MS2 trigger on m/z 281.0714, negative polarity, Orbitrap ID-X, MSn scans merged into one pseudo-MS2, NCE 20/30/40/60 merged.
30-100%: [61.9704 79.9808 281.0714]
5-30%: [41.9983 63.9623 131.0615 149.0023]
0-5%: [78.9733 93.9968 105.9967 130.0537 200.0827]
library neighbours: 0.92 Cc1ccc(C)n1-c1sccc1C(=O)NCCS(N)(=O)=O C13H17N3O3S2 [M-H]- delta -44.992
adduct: [M-H]-
candidate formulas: C11H14N4O3S (+0.1 ppm), C9H8F2N8O (-0.8 ppm), C9H16FN2O5P (+2.1 ppm), C12H7FN8 (+3.2 ppm), C11H12ClFN6 (-3.3 ppm); 17 CHNOPSFCl formulas within 5 ppm
formula: C11H14N4O3S
precursor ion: C11H13N4O3S-
fragments: 149.0023 C3H5N2O3S-; 131.0615 C8H7N2-; 79.9808 H2NO2S-; 63.9623 O2S-; 61.9704 NOS-
diagnostic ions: 41.9983 = cyanate
smiles: c1cc2cncn2c(C)c1C(=O)NCCS(N)(=O)=O
